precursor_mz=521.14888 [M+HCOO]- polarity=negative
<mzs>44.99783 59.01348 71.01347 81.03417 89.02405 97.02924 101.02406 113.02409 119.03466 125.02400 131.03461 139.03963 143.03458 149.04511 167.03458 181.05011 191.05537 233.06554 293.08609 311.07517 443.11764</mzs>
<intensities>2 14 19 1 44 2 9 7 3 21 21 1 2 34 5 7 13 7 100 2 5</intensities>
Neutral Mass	476.1530
Formula	C20H28O13
Class	Organic oxygen compounds > Organooxygen compounds > Carbohydrates and carbohydrate conjugates
Smiles	COC(=O)c1ccc(OC)cc1OC1OC(COC2OCC(O)C(O)C2O)C(O)C(O)C1O
Name	Primeverin
Instrument	Orbitrap ID-X
Collision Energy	20% (normalized)
